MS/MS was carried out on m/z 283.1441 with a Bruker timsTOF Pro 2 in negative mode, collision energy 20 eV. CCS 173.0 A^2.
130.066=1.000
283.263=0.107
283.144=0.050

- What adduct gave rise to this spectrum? [M-H-H2O]-
- Which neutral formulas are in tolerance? C14H26ClF3O (-1.6 ppm), C17H22N2O3 (-3.6 ppm), C13H18N8O (+5.2 ppm); 23 CHNOPSFCl formulas within 10 ppm
- Formula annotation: C17H22N2O3
- Peak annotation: 130.066 C9H8N-
- Suggested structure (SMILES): O=C(NCCC1=CCOCC1)NC1c2ccccc2CC1O
- Record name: 1-[2-(3,6-dihydro-2H-pyran-4-yl)ethyl]-3-(2-hydroxy-2,3-dihydro-1H-inden-1-yl)urea
